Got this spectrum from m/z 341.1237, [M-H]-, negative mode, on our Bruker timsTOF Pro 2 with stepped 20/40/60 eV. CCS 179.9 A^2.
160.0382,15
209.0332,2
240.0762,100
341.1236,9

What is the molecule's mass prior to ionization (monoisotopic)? 342.1304. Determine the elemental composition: C15H17F3N4O2. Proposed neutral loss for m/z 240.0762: C4H7NO2. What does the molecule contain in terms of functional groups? alcohol; urea; benzene ring; pyrazole; trifluoromethyl. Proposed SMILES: Cc1cc(NC(=O)NC(C)CO)n(-c2cccc(C(F)(F)F)c2)n1.
